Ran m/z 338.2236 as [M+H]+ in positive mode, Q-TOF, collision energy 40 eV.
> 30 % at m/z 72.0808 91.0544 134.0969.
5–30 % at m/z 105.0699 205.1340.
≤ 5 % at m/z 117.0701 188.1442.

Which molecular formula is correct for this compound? C21H27N3O. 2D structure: C(NC(=O)NCc1ccccc1)C(C)(C)N1CCc2ccccc2C1.
